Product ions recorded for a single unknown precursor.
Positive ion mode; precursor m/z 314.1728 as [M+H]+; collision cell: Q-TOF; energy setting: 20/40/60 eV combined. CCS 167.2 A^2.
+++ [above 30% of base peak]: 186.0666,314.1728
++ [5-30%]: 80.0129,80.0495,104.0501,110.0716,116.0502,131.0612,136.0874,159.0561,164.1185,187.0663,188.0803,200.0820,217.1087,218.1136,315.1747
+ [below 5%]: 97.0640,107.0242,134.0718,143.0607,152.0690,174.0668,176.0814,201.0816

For [M+H]+ the neutral molecule weighs 314.1728 - 1.0073 = 313.1655.
Accurate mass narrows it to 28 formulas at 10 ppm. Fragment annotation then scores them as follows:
C17H22F3NO +0.6 ppm, 72%
C15H19N7O +1.3 ppm, 84%
C10H19F4N7 +5.5 ppm, 57%
C19H23NO3 -7.2 ppm, 62%
m/z 131.0612 cannot arise from C17H22F3NO, but from C15H19N7O it is readily C8H7N2+.
Note: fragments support C15H19N7O best. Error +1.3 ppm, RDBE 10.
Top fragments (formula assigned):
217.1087 C11H13N4O+, loss of C4H7N3
200.0820 C11H10N3O+, loss of C4H10N4
186.0666 C10H8N3O+, loss of C5H12N4
164.1185 C9H14N3+, loss of C6H6N4O
136.0874 C7H10N3+, loss of C8H10N4O
131.0612 C8H7N2+, loss of C7H13N5O
110.0716 C5H8N3+, loss of C10H12N4O
We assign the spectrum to 4-[(4-methyl-4H-1,2,4-triazol-3-yl)methyl]-1-{3-methyl-[1,2]oxazolo[5,4-d]pyrimidin-4-yl}piperidine, formula C15H19N7O, SMILES Cc1noc2ncnc(N3CCC(Cc4nncn4C)CC3)c12.
